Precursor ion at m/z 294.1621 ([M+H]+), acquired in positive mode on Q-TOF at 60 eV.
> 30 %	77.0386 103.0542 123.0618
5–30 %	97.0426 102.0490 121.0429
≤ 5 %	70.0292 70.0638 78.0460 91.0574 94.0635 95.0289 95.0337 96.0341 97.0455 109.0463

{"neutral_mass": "293.1540", "precursor_ion": "C15H21FN3O2+", "diagnostic_ions": "77.0386 = phenyl", "formula": "C15H20FN3O2", "rdbe": "7", "groups": "amide, urea, benzene ring, aryl fluoride", "smiles": "CC(NC(N)=O)C(=O)N(CCc1cccc(F)c1)C1CC1"}
